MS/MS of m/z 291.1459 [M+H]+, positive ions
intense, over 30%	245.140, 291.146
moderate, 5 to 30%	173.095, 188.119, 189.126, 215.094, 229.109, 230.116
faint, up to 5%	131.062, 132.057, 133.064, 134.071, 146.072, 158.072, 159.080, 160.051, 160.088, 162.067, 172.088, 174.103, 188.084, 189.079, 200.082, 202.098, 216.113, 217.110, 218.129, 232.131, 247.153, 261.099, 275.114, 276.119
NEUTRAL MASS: 290.1379
CANDIDATE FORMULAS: C14H18N4O3 (+2.5 ppm), C12H23N2O4P (-3.2 ppm), C12H20F2N4S (+3.3 ppm), C14H26O2S2 (+4.1 ppm), C9H16F2N8O (-10.0 ppm); 19 CHNOPSFCl formulas within 10 ppm
FORMULA: C14H18N4O3
FRAGMENTS: 275.114 C13H15N4O3+, 261.099 C12H13N4O3+, 245.140 C13H17N4O+, 229.109 C12H13N4O+, 215.094 C11H11N4O+, 189.079 C9H9N4O+, 188.119 C11H14N3+, 174.103 C10H12N3+
NEUTRAL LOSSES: CH2O2 (formic acid (or H2O + CO)) to 245.140
SMILES: C(=O)(NCC(=O)O)c1cnc2c(c1)c(C(C)(C)C)nn2C
INSTRUMENT: Bruker timsTOF Pro 2
COLLISION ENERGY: stepped 20/40/60 eV
CCS: 175.1
